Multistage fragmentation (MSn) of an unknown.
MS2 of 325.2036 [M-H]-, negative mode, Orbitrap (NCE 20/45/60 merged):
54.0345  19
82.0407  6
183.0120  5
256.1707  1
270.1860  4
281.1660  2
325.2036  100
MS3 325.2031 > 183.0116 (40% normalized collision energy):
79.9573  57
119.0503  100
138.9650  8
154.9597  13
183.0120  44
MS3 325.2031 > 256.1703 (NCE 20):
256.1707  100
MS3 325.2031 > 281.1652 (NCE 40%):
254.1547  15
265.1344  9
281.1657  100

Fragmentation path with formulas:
C19H25N4O- -(CH4N2)-> C18H21N2O-
Molecular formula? C19H26N4O
Best-matching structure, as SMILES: Cn1nncc1CNC(=O)c1ccc2c(c1)C(C)(C)CCC2(C)C
